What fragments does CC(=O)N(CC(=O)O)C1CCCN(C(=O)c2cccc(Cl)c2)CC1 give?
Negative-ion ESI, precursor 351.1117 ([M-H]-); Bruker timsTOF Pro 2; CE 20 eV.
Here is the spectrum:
351.112|85
311.095|3
309.102|100
307.122|14
271.146|12
265.112|10
236.084|3
195.113|5
72.046|2
CCS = 182.4
